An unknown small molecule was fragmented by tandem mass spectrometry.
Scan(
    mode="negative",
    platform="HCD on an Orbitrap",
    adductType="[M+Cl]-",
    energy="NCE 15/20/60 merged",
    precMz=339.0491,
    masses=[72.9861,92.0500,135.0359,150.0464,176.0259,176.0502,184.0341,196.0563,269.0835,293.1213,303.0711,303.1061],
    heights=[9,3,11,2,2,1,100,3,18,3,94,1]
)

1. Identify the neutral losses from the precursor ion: ClH (hydrogen chloride) to 303.0711
2. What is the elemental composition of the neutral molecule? C14H13FN4OS
3. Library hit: 2-{[(4-fluorophenyl)amino]carbonothioyl}-N-phenylhydrazinecarboxamide
4. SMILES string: C(=S)(NNC(=O)Nc1ccccc1)Nc1ccc(F)cc1
